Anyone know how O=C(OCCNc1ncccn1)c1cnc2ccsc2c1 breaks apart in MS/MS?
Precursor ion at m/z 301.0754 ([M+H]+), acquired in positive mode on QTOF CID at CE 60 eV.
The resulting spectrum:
mz                  Relative intensity
79.0297             0.19
80.0501             0.23
95.0609             0.24
96.0562             0.16
122.0718            0.65
134.0062            1.00
136.0218            0.18
180.0118            0.12
CCS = 170.3
